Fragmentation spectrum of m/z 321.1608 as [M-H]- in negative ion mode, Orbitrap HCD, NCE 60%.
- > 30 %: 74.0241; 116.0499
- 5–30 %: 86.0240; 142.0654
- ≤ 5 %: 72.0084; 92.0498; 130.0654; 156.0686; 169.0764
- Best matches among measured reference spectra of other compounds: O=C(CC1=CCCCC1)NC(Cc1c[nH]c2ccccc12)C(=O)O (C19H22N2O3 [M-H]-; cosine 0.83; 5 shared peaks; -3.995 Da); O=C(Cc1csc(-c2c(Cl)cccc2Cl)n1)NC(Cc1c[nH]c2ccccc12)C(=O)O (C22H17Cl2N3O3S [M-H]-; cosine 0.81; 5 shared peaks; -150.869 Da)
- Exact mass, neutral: 322.1681
- Possible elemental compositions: C20H22N2O2 (-0.2 ppm), C12H26N4O4S (+1.9 ppm), C15H23ClN6 (+2.5 ppm), C15H22F4N2O (+3.9 ppm), C13H19FN8O (+4.6 ppm); 14 CHNOPSFCl formulas within 5 ppm
- What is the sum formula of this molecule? C20H22N2O2
- Peak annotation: 116.0499 C8H6N-, 74.0241 C2H4NO2-
- Neutral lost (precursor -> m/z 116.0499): C12H15NO2
- What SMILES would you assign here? CC(CNC(Cc1c[nH]c2ccccc12)C(=O)O)c1ccccc1
- What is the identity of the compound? N-(2-phenylpropyl)tryptophan
